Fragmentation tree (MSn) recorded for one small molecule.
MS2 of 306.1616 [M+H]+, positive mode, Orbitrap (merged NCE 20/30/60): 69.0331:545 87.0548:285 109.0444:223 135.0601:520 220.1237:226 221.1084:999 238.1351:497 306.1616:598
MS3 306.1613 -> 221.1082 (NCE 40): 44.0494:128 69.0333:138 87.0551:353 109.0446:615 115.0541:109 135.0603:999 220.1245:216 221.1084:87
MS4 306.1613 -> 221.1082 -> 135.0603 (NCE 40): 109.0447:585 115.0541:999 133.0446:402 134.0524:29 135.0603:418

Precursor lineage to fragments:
C16H21FN3O2+ -(C4H7NO)-> C12H14FN2O+ -(C3H6N2O)-> C9H8F+
Anyone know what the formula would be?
C16H20FN3O2
In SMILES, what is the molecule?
O=C(NCC(Cc1cccc(F)c1)N1CCNC1=O)C1CC1
